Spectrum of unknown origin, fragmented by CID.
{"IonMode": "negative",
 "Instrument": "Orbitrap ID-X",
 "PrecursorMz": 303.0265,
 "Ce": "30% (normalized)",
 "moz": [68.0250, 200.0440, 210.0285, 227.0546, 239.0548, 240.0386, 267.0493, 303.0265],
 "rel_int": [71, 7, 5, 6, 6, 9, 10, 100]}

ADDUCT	[M-H]-
FORMULA	C11H8ClF3N4O
GROUPS	amide, benzene ring, trifluoromethyl
SMILES	O=C(CCl)Nc1cc(C(F)(F)F)ccc1-n1cncn1
